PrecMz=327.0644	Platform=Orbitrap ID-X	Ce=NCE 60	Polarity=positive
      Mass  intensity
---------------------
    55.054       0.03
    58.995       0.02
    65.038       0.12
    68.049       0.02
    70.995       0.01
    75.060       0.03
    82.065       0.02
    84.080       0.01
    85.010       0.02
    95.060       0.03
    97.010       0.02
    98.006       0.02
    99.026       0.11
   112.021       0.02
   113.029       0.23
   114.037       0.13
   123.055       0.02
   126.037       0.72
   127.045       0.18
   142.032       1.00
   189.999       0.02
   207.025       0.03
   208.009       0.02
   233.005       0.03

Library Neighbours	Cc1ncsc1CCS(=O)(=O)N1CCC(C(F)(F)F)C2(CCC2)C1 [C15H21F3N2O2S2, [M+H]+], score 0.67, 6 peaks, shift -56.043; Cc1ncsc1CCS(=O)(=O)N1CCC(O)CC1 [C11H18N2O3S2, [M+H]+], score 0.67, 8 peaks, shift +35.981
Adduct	[M+H]+
Formula	C11H16F2N2O3S2
Fragments	127.045 C6H9NS+; 126.037 C6H8NS+; 113.029 C5H7NS+
Smiles	Cc1ncsc1CCS(=O)(=O)NC(=O)C(C)C(C)(F)F
